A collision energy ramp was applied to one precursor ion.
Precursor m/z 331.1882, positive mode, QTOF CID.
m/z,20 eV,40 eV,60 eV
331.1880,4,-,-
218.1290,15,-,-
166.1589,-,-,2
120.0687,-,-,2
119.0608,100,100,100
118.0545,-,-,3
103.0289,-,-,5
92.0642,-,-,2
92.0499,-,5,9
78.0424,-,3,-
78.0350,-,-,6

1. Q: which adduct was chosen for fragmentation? [M+H]+
2. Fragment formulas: 218.1290 C12H16N3O+; 119.0608 C7H7N2+
3. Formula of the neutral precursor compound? C16H22N6O2
4. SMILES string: CCn1c(C2CC(OC)CN2Cc2cc(C#N)n(C)c2)n[nH]c1=O
